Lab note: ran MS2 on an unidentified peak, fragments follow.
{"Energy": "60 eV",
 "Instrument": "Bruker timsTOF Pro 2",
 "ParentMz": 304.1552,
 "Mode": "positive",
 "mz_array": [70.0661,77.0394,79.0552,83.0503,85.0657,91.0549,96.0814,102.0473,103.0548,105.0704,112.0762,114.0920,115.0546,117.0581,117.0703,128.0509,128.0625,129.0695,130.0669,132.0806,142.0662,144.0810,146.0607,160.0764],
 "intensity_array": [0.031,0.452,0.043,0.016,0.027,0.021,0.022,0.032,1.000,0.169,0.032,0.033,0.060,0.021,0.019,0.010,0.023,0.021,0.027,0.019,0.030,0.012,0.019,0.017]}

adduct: [M+H]+
neutral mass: 303.1471
precursor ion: C17H22NO4+
fragments: 115.0546 C9H7+; 105.0704 C8H9+; 103.0548 C8H7+; 79.0552 C6H7+; 77.0394 C6H5+
diagnostic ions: 77.0394 = phenyl
formula: C17H21NO4
rdbe: 8
groups: carboxylic acid; amide; benzene ring
smiles: O=C(O)CCN(CC1CCCO1)C(=O)C1Cc2ccccc21
name: 3-(1-{bicyclo[4.2.0]octa-1,3,5-trien-7-yl}-N-[(oxolan-2-yl)methyl]formamido)propanoic acid
